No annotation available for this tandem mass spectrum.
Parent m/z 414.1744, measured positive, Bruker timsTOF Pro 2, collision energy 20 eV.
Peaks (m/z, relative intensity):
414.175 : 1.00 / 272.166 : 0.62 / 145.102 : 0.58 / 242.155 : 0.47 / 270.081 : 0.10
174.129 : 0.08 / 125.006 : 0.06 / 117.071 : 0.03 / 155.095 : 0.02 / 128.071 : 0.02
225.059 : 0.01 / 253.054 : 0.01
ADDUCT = [M+H]+
NEUTRAL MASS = 413.1661
PRECURSOR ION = C23H28NO4S+
FRAGMENTS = 272.166 C17H22NO2+; 242.155 C16H20NO+; 145.102 C11H13+
FORMULA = C23H27NO4S
RDBE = 11
GROUPS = amide, sulfone, benzene ring
SMILES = C1C(NC(=O)C2(S(=O)(=O)c3ccccc3)CCOCC2)CC1(C)c1ccccc1
